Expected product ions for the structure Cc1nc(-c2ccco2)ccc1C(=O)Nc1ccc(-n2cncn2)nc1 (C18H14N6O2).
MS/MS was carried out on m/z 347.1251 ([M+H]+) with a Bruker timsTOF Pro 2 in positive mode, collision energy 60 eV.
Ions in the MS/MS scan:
|ProductMz|rel. int.|Annotation|
|---|---|---|
|77.039|19|C6H5+|
|102.047|3||
|103.055|69||
|117.058|13|C8H7N+|
|128.050|7|C9H6N+|
|130.066|100|C9H8N+|
|131.050|22||
|132.080|4|C9H10N+|
|140.050|12|C10H6N+|
|157.053|3||
|158.061|47|C10H8NO+|
|186.055|11|C11H8NO2+|
CCS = 189.6
